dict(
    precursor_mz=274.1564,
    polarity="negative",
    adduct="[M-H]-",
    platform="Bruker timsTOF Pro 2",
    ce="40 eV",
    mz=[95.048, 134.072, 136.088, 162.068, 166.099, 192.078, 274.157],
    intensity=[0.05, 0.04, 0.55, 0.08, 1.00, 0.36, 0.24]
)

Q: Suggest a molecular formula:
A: C15H21N3O2
Q: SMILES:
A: O=C(Nc1cc(C2CCCOC2)[nH]n1)C1C2CCCC21
